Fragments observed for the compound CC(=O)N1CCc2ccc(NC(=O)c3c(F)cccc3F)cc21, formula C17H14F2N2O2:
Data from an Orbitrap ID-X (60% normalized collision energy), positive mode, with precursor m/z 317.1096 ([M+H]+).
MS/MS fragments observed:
strong (>30%): 118.065 [C8H8N+] 136.075 141.014 [C7H3F2O+]
medium (5-30%): 91.054 [C7H7+] 133.076 [C8H9N2+] 134.060 [C8H8NO+] 140.030 [C7H4F2N+] 257.089 [C15H11F2N2+]
